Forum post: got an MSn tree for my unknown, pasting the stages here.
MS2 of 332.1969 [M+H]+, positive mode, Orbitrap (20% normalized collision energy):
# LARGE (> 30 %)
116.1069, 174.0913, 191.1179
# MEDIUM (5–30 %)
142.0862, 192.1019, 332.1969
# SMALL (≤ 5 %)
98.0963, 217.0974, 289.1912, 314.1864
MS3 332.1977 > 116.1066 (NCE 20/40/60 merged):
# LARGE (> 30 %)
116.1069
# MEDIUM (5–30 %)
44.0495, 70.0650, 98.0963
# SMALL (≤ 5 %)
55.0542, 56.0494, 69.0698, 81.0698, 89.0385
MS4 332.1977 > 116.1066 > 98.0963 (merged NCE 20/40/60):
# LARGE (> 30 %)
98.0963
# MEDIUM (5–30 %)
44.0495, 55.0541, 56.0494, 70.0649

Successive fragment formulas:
C18H26N3O3+ -(C12H12N2O2)-> C6H14NO+ -(H2O)-> C6H12N+
1. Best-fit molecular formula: C18H25N3O3
2. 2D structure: O=C(NCc1cccc(N2CCCC2=O)c1)N1CCCC(CO)C1
